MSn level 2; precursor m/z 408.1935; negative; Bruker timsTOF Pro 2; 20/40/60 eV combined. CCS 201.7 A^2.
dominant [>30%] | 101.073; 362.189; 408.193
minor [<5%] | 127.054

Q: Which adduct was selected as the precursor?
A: [M+HCOO]-
Q: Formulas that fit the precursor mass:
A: C22H25N3O2 (+1.7 ppm), C9H27F2N9O2S (-6.5 ppm), C17H23F2N7 (-8.3 ppm), C19H26F5N (-8.9 ppm); 43 CHNOPSFCl formulas within 10 ppm
Q: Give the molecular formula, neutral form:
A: C22H25N3O2
Q: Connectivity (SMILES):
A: C12CC(CNC(=O)NCC(=O)NCC)C(c3ccccc31)c1ccccc12
